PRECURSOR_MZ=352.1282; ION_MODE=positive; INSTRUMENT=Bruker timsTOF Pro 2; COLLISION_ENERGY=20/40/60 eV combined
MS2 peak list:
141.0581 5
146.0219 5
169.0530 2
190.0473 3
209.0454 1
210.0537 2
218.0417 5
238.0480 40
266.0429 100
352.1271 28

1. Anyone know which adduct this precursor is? [M+H]+
2. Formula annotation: C17H16F3N3O2
3. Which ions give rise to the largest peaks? 266.0429 C13H7F3NO2+; 238.0480 C12H7F3NO+; 218.0417 C12H6F2NO+; 146.0219 C6H3F3N+
4. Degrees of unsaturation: 10
5. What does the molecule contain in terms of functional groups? amide; primary amine; benzene ring; pyridine; pyrrolidine; trifluoromethyl
6. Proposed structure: NC1CCN(C(=O)c2ccc(Oc3ccc(C(F)(F)F)cn3)cc2)C1
